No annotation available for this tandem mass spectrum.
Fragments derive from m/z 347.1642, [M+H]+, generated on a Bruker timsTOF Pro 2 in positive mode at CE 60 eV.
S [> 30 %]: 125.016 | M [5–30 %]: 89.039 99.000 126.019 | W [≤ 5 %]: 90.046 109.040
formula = C18H23ClN4O
smiles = Cn1nccc1C(=O)NCC1CCN(Cc2ccccc2Cl)CC1
name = N-({1-[(2-chlorophenyl)methyl]piperidin-4-yl}methyl)-1-methyl-1H-pyrazole-5-carboxamide
